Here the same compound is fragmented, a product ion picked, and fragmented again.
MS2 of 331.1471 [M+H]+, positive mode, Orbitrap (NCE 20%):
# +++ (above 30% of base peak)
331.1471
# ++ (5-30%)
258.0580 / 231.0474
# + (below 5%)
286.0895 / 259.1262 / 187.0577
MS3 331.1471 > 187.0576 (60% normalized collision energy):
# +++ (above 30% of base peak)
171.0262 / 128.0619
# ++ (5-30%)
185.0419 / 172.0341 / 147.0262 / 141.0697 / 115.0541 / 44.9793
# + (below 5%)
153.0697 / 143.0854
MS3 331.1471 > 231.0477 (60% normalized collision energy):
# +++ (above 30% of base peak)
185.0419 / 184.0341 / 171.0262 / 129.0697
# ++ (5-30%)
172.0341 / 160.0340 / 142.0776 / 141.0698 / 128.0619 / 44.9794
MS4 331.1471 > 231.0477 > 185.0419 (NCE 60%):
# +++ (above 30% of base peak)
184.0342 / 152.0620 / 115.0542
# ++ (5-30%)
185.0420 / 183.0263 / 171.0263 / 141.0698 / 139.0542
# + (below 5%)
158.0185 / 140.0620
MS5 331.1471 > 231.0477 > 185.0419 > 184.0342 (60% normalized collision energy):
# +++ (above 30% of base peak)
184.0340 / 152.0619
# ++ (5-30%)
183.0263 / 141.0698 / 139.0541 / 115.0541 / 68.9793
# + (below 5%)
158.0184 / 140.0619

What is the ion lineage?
C18H23N2O2S+ -(C6H12N2O2)-> C12H11S+
C18H23N2O2S+ -(C5H12N2)-> C13H11O2S+ -(CH2O2)-> C12H9S+ -(H)-> C12H8S+
Question: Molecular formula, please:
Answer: C18H22N2O2S
Question: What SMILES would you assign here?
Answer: CCOC(=O)C(C#N)(CCN(C)C)c1csc2ccc(C)cc12
